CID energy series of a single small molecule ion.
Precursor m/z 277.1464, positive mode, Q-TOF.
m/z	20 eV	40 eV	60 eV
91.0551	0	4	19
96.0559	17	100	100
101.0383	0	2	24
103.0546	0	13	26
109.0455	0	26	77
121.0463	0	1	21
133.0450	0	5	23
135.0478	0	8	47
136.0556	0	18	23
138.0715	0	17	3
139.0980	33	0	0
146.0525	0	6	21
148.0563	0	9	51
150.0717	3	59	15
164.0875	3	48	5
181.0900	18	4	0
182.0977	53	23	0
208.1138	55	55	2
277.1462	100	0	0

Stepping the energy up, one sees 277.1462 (C14H18FN4O+) lose its lead to 96.0559 (C4H6N3+).
Q: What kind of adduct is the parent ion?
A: [M+H]+
Q: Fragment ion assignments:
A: 208.1138 C12H15FNO+; 182.0977 C10H13FNO+; 164.0875 C10H11FN+; 150.0717 C9H9FN+; 148.0563 C9H7FN+; 146.0525 C10H7F+; 139.0980 C6H11N4+; 138.0715 C8H9FN+
Q: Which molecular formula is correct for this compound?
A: C14H17FN4O
Q: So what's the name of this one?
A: 2-(3-fluorophenyl)-4-[1-(4H-1,2,4-triazol-3-yl)ethyl]morpholine
Q: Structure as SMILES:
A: CC(c1nnc[nH]1)N1CCOC(c2cccc(F)c2)C1
